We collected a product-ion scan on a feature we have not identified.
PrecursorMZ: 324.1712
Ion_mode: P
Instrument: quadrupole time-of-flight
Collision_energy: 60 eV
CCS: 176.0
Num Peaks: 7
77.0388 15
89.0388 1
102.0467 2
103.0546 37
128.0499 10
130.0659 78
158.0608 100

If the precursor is [M+H]+, then M = 324.1712 - 1.0073 = 323.1639 Da.
Formula: C19H21N3O2, +1.7 ppm, RDBE 11 (one of 27 candidates at 10 ppm).
What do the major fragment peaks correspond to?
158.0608 C10H8NO+, loss of C9H14N2O
130.0659 C9H8N+, loss of C10H14N2O2; indolylmethyl (quinolinium)
128.0499 C9H6N+, loss of C10H16N2O2
77.0388 C6H5+, loss of C13H17N3O2; phenyl
Annotated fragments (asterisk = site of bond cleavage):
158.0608 *C(=O)c1cn(C)c2ccccc12
130.0659 *c1cn(C)c2ccccc12
128.0499 *c1cn(C)c2ccccc12
With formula C19H21N3O2, the structure that explains the spectrum is n1ccccc1CN(CCOC)C(=O)c1cn(C)c2ccccc12.
